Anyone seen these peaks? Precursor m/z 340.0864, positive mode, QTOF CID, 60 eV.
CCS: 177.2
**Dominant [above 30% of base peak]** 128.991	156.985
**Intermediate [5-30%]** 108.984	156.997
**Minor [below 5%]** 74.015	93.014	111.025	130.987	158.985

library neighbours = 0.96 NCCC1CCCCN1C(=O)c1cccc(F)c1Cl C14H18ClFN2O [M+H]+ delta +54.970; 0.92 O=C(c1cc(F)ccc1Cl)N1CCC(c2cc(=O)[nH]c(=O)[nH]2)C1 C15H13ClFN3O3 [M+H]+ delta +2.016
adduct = [M+H]+
candidate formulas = C16H19ClNO3P (0.0 ppm), C16H13N5O2S (+0.4 ppm), C15H15ClFN3O3 (+1.6 ppm), C16H10FN5O3 (+6.9 ppm), C16H18FNO2S2 (+8.3 ppm); 90 CHNOPSFCl formulas within 10 ppm
formula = C15H15ClFN3O3
smiles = O=C(NCc1nnc(C2CCCOC2)o1)c1ccc(F)cc1Cl
